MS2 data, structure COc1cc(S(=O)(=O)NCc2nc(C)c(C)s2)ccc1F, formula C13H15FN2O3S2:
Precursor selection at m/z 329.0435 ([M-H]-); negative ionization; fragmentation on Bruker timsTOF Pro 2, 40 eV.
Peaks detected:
# BIG PEAKS
125.0400,112.0222
# MID-SIZE PEAKS
189.0025,127.0196,110.0162,78.0336
# SMALL PEAKS
189.0104,90.0095,81.9747
